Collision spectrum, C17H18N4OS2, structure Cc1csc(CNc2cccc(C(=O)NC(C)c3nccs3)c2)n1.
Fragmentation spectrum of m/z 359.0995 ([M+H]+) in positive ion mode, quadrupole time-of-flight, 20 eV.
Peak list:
strong (>30%): 231.060 [C12H11N2OS+]
medium (5-30%): 112.022 [C5H6NS+] 233.057 359.100 [C17H19N4OS2+]
weak (<5%): 248.086 [C12H14N3OS+]
